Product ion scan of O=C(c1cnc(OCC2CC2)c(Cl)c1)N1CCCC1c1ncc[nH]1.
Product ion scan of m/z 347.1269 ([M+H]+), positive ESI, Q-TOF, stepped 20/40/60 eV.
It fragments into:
347.128/1.00; 121.076/0.72; 155.985/0.49; 293.081/0.24; 210.032/0.18; 106.053/0.13; 127.990/0.11; 72.985/0.07; 175.124/0.06; 119.061/0.05; 81.045/0.02; 138.103/0.02
